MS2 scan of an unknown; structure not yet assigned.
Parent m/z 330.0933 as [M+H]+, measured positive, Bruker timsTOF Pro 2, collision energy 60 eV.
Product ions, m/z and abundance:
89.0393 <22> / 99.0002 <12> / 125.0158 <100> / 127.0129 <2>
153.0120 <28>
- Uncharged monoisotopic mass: 329.0852
- The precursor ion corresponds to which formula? C15H21ClNO3S+
- Major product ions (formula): 125.0158 C7H6Cl+; 89.0393 C7H5+
- Interpret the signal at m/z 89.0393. C7H5+
- Which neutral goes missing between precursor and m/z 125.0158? C8H15NO3S
- Substructure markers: 125.0158 = chlorobenzyl
- Deduce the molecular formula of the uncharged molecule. C15H20ClNO3S
- Number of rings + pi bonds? 6
- Substructures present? amide, sulfone, benzene ring, aryl chloride
- Proposed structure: Cc1cc(C(=O)NC2CCCCC2S(C)(=O)=O)ccc1Cl
- Molecule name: 4-chloro-N-[(1R,2R)-2-methanesulfonylcyclohexyl]-3-methylbenzamide
